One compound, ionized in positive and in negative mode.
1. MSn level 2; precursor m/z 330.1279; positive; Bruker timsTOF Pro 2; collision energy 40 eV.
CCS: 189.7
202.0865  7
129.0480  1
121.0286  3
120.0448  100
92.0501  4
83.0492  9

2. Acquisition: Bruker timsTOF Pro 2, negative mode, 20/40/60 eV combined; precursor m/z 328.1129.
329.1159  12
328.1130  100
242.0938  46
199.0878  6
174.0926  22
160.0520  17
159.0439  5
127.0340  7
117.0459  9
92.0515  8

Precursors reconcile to 329.1206 from 330.1279 as [M+H]+, 329.1202 from 328.1129 as [M-H]-.
{"formula": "C17H19N3O2S", "fragments": "from the [M-H]- precursor, 199.0878 C12H11N2O-, 174.0926 C11H12NO-, 127.0340 C5H7N2S-, 117.0459 C7H5N2-, 92.0515 C6H6N-", "smiles": "Cc1nc(NC(=O)c2ccc(NC(=O)C3CC3C)cc2)sc1C"}
